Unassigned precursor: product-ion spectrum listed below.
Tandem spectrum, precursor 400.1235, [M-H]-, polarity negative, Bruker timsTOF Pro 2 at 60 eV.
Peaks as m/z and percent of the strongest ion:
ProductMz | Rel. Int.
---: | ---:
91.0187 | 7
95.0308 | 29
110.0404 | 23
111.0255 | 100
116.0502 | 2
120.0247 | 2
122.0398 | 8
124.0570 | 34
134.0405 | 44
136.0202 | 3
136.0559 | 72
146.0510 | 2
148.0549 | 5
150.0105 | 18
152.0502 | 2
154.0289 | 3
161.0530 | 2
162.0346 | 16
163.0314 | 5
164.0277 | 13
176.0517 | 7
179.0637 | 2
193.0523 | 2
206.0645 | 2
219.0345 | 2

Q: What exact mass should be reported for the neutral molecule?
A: 401.1306
Q: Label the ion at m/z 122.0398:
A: C7H5FN-
Q: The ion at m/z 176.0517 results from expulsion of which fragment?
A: C11H13ClN2O
Q: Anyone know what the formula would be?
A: C21H21ClFN3O2
Q: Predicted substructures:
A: amide, aniline nitrogen, benzene ring, indole, morpholine, aryl fluoride, aryl chloride
Q: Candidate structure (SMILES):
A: O=C(NCCc1c[nH]c2cc(Cl)ccc12)c1cc(F)ccc1N1CCOCC1
